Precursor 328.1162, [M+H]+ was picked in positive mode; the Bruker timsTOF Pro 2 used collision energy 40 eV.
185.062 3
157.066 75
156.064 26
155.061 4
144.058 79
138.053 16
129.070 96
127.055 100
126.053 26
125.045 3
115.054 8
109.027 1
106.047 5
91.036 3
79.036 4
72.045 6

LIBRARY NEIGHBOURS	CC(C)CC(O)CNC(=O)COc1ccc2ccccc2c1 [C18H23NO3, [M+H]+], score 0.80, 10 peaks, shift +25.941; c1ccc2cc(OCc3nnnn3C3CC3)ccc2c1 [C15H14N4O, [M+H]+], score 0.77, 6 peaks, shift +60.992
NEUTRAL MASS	327.1082
CANDIDATE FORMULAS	C13H17F4NO4 (-1.4 ppm), C16H16F3NO3 (+2.1 ppm), C9H13F4N7O2 (+6.8 ppm), C19H21NS2 (-8.0 ppm); 54 CHNOPSFCl formulas within 10 ppm
FORMULA	C16H16F3NO3
GROUPS	amide; alcohol; benzene ring; trifluoromethyl
SMILES	CC(O)(CNC(=O)COc1ccc2ccccc2c1)C(F)(F)F
